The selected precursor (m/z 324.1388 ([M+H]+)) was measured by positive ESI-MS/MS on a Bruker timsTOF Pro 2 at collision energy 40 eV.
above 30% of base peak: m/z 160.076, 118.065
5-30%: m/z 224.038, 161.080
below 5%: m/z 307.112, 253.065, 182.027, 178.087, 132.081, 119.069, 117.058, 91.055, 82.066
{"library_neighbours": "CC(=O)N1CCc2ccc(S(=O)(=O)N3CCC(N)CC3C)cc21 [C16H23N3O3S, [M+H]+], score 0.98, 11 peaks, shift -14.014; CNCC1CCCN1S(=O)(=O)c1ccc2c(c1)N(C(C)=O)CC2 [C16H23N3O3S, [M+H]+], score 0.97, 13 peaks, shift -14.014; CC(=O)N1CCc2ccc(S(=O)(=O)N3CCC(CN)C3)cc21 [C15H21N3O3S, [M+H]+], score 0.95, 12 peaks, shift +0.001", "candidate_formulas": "C15H19ClFN5 (+0.7 ppm), C15H21N3O3S (+3.6 ppm), C15H21F4NS (-4.8 ppm), C10H21F4N3O2S (+7.6 ppm); 42 CHNOPSFCl formulas within 10 ppm", "formula": "C15H21N3O3S", "fragments": "253.065 C11H13N2O3S+, 224.038 C10H10NO3S+, 160.076 C10H10NO+, 118.065 C8H8N+", "groups": "amide; primary amine; sulfonamide; benzene ring; piperidine", "smiles": "CC(=O)N1CCc2ccc(S(=O)(=O)N3CCCC(N)C3)cc21", "name": "1-{6-[(3-aminopiperidin-1-yl)sulfonyl]-2,3-dihydro-1H-indol-1-yl}ethan-1-one"}
